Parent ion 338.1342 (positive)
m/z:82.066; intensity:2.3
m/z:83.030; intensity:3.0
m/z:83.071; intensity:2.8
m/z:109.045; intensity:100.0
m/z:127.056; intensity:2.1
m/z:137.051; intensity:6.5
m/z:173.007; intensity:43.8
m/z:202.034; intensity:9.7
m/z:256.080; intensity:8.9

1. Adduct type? [M+H]+
2. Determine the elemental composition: C16H20FN3O2S
3. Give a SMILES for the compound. c1nn(C2CCCN(S(=O)(=O)c3cc(C)cc(F)c3)C2)cc1C
4. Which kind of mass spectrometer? Bruker timsTOF Pro 2
5. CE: 40 eV
6. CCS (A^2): 176.8
